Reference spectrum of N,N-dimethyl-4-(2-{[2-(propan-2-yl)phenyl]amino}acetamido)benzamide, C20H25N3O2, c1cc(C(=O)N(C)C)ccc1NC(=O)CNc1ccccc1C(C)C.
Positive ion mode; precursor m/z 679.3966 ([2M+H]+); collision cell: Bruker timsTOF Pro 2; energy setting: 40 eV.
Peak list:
strong (>30%): 340.2029 165.1029
medium (5-30%): 148.1125 298.1552
weak (<5%): 295.1448
